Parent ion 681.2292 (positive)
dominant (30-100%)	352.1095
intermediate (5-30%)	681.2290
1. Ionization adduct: [2M+Na]+
2. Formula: C17H19N3O2S
3. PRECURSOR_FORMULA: C34H38N6NaO4S2+
4. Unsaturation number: 10
5. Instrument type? Bruker timsTOF Pro 2
6. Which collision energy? 20/40/60 eV combined
7. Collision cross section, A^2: 257.3
